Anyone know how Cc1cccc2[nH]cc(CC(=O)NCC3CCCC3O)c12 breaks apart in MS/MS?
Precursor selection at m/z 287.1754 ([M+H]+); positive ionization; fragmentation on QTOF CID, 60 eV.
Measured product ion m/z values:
n|m/z|Rel. Int.
1|77.0391|2
2|79.0545|2
3|81.0711|4
4|91.0546|7
5|115.0550|13
6|117.0708|3
7|128.0504|4
8|129.0579|5
9|130.0658|3
10|131.0738|2
11|142.0658|10
12|143.0739|30
13|144.0819|100
